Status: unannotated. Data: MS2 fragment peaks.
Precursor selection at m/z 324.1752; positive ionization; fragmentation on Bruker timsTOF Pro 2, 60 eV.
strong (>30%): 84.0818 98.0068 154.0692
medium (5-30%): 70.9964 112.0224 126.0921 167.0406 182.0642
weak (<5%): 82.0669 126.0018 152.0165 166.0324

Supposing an [M+H]+ ion, M works out to 324.1752 - 1.0073 = 323.1679 Da.
Mass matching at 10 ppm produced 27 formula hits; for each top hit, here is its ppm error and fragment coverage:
C13H26FN3O3S +0.1 ppm, 88%
C16H25N3O2S +3.6 ppm, 100%
C11H26ClN7S +6.3 ppm, 95%
C11H23F2N7S -7.6 ppm, 93%
C9H22FN9OS +8.4 ppm, 97%
Result: C16H25N3O2S (+3.6 ppm, RDBE 6). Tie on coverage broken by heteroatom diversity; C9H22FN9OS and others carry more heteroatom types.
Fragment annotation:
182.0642 C9H12NOS+, loss of C7H14N2O
167.0406 C8H9NOS+, loss of C8H17N2O
154.0692 C8H12NS+, loss of C8H14N2O2
98.0068 C4H4NS+, loss of C12H22N2O2
84.0818 C5H10N+, loss of C11H16N2O2S; tetrahydropyridinium (piperidine type)
Fragment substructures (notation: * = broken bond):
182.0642 *C(=O)Cc1csc(C(C)(C)C)n1
154.0692 *Cc1csc(C(C)(C)C)n1
98.0068 *Cc1csc(*)n1
84.0818 *C1CCN(*)CC1
Structure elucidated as CC(C)(C)c1nc(CC(=O)NC2CCN(C(C)=O)CC2)cs1; its formula is C16H25N3O2S.
